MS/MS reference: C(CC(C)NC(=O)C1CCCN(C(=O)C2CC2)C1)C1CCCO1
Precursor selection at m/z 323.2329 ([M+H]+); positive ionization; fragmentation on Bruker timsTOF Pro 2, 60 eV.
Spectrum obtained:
67.054 : 0.07 C5H7+; 69.034 : 0.10 C4H5O+; 69.070 : 0.03 C5H9+; 71.049 : 0.10 C4H7O+; 81.070 : 0.04 C6H9+; 82.065 : 0.02 C5H8N+; 84.081 : 1.00 C5H10N+; 109.101 : 0.05 C8H13+; 110.060 : 0.03 C6H8NO+; 112.076 : 0.47 C6H10NO+
Collision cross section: 177.5
